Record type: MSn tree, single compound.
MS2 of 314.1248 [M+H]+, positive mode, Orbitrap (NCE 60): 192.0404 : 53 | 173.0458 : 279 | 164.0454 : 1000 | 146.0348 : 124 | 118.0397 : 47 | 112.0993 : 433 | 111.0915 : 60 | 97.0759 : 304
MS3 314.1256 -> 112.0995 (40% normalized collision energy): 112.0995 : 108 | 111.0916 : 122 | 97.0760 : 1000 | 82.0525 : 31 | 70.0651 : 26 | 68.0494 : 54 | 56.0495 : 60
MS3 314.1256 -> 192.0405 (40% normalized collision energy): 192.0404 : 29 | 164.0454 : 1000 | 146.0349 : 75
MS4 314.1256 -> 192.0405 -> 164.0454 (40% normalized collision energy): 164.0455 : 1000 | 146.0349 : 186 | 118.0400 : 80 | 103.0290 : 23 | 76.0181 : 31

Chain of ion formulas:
C15H16N5O3+ -(C9H4N3O3)-> C6H12N2+
State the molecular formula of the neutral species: C15H15N5O3
Translate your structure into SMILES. O=C(c1cc2c(=O)nc[nH]c2cn1)N1CCN(C2CC2)C(=O)C1
